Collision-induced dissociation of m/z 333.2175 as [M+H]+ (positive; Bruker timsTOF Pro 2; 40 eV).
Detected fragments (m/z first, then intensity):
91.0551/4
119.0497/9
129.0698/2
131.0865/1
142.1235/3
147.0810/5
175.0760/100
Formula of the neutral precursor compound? C19H28N2O3
Resolved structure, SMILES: CC1C(N(C)CCO)CCN1C(=O)c1cccc(C2CCOC2)c1
